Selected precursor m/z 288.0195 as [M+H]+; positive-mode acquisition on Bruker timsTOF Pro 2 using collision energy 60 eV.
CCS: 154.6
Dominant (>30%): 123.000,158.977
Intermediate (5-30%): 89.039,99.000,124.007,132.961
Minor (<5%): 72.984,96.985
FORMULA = C12H11Cl2NO3
PRECURSOR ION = C12H12Cl2NO3+
FRAGMENTS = 158.977 C7H5Cl2+; 124.007 C7H5Cl+; 123.000 C7H4Cl+
SMILES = O=C(Cc1c(Cl)cccc1Cl)NC1(C(=O)O)CC1
